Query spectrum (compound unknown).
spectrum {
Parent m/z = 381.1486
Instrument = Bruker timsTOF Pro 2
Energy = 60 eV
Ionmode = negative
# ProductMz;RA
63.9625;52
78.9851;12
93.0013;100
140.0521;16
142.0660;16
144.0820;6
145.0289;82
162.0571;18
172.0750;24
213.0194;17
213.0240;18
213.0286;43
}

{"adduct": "[M+HCOO]-", "formula": "C17H24N2O3S", "groups": "urea, benzene ring", "name": "N-[(2,3-dihydro-1H-inden-5-yl)methyl]-2,3-dimethyl-1,1-dioxo-1lambda6-thiomorpholine-4-carboxamide", "smiles": "CC1C(C)S(=O)(=O)CCN1C(=O)NCc1ccc2c(c1)CCC2"}
